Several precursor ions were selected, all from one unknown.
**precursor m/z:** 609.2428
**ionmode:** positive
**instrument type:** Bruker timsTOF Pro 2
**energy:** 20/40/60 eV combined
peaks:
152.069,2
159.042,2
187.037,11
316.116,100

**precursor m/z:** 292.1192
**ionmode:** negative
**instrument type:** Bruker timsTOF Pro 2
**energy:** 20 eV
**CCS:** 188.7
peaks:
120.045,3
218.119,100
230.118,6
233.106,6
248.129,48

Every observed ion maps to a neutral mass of 293.1268 from 609.2428 as [2M+Na]+; 293.1265 from 292.1192 as [M-H]-.
{"formula": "C15H19NO5", "fragments": "from the [M-H]- precursor, 248.129 C14H18NO3-, 233.106 C13H15NO3-, 230.118 C14H16NO2-, 218.119 C13H16NO2-, 120.045 C7H6NO-", "smiles": "COc1ccc(C(NC(=O)C2CCCOC2)C(=O)O)cc1"}
